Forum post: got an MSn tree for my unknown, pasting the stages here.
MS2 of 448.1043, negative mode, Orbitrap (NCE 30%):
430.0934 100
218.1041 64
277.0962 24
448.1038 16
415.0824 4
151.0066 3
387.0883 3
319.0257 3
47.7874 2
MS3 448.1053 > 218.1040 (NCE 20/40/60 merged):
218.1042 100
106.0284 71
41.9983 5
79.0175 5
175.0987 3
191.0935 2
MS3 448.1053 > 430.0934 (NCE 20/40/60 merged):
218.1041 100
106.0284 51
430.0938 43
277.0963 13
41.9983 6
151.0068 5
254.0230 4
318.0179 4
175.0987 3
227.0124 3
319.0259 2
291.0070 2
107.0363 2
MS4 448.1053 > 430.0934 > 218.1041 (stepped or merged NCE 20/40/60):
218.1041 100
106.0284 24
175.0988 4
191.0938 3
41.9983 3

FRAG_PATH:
C19H20Cl2N7O2- -(H2O)-> C19H18Cl2N7O-
- State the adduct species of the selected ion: [M-H]-
- Deduce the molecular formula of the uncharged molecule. C19H21Cl2N7O2
- Give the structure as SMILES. O=C(CCCCCn1cc(Nc2ncc(Cl)c(Nc3ccc(Cl)cc3)n2)cn1)NO
- Name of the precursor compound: JAK/HDAC-IN-1
